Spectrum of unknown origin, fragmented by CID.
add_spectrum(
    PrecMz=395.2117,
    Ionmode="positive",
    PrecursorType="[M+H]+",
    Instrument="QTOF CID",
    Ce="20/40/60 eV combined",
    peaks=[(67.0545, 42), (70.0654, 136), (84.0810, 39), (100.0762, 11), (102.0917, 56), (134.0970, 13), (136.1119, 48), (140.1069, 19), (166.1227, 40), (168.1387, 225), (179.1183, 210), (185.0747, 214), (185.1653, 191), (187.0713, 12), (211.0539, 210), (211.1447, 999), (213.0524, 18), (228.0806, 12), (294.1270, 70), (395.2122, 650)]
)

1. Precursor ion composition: C19H31N4O3S+
2. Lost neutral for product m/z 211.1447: C8H12N2OS
3. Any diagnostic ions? 70.0654 = pyrrolinium (proline/pyrrolidine immonium)
4. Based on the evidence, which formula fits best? C19H30N4O3S
5. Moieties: methoxy; tertiary amine; urea; pyrrolidine; thiazole
6. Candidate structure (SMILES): c1nc(NC(=O)NC2CCCC2N2CCC(OC)C2)sc1C1CCOCC1
7. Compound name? rac-3-[(1R,2S)-2-(3-methoxypyrrolidin-1-yl)cyclopentyl]-1-[5-(oxan-4-yl)-1,3-thiazol-2-yl]urea
